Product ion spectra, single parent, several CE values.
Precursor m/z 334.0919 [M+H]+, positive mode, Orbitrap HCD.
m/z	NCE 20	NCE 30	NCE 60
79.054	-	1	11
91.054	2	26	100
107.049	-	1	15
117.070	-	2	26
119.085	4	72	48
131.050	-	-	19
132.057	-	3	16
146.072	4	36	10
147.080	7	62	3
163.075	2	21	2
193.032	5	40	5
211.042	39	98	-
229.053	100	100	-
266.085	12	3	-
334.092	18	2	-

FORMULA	C14H17F2NO4S
SMILES	CC1(C)Cc2cccc(S(=O)(=O)N3CC(OC(F)F)C3)c2O1
